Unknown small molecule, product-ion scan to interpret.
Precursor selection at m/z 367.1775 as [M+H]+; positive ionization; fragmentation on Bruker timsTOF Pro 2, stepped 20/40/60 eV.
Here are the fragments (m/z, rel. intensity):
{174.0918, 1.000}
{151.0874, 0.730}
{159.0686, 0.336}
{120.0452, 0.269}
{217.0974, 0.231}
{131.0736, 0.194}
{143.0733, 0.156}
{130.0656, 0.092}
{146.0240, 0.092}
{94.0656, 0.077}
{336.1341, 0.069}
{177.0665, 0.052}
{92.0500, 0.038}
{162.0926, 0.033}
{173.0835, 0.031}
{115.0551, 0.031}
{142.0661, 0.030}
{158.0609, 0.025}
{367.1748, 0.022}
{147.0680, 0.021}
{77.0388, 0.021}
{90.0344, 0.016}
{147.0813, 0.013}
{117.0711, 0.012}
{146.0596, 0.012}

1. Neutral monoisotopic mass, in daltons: 366.1692
2. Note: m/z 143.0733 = C10H9N+
3. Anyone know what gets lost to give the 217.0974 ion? C8H10N2O
4. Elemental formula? C20H22N4O3
5. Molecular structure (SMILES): c1cc(C(=O)NC)ccc1NC(=O)NCCc1c[nH]c2ccc(OC)cc12
